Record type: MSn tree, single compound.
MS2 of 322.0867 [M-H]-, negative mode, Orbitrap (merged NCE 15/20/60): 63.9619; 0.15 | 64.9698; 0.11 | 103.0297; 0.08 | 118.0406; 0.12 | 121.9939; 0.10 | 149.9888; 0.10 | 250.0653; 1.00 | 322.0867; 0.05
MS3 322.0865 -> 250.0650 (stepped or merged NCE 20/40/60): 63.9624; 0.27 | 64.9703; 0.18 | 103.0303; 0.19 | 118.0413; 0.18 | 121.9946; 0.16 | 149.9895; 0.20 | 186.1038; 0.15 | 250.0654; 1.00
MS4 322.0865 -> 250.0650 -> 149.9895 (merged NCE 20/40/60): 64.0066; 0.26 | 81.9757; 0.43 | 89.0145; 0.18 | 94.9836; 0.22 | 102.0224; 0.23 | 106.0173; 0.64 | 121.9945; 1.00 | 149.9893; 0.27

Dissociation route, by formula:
C14H16N3O4S- -(C3H4O2)-> C11H12N3O2S- -(C5H10NO)-> C6H2N2OS-
Predicted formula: C14H17N3O4S. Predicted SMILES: n1cc(C#N)cc(S(=O)(=O)N(CCC(=O)O)C2CCCC2)c1.
